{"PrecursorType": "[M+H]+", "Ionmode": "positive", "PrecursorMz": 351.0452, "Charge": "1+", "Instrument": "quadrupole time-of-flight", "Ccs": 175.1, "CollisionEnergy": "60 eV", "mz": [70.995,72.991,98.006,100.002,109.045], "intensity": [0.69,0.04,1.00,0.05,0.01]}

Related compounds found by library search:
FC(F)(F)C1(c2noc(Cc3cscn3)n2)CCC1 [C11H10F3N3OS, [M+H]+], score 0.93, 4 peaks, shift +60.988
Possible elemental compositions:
C13H13F3N2O2S2 (+2.5 ppm), C13H13F2O7P (+3.5 ppm), C15H11F5O2S (-5.9 ppm), C12H13Cl2FN4O3 (+8.7 ppm), C12H12F6O3S (-9.2 ppm); 138 CHNOPSFCl formulas within 10 ppm
Formula:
C13H13F3N2O2S2
Annotated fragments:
98.006 C4H4NS+
Predicted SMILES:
Cc1ccc(S(=O)(=O)N(C)Cc2cscn2)cc1C(F)(F)F
